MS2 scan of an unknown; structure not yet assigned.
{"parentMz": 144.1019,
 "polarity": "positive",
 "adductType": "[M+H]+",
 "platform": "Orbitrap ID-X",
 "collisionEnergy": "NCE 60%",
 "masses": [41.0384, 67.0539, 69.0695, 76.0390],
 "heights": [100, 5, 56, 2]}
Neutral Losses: C2H5NO2 (glycine) to 69.0695
Formula: C7H13NO2
Name: 2-(cyclopentylamino)acetic acid
Smiles: O=C(O)CNC1CCCC1
